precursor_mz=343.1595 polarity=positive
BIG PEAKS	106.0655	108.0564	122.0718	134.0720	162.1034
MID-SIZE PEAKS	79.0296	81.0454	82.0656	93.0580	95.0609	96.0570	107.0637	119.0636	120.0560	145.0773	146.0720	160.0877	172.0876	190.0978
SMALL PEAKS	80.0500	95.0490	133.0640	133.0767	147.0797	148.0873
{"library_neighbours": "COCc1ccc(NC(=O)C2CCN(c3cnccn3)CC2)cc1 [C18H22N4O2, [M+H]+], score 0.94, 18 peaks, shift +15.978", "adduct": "[M+H]+", "formula": "C18H22N4OS", "precursor_ion": "C18H23N4OS+", "fragments": "134.0720 C7H8N3+, 108.0564 C5H6N3+, 106.0655 C7H8N+", "rdbe": "10", "smiles": "CSCc1ccc(NC(=O)C2CCN(c3cnccn3)CC2)cc1", "instrument": "Bruker timsTOF Pro 2", "collision_energy": "60 eV", "ccs": "172.2"}
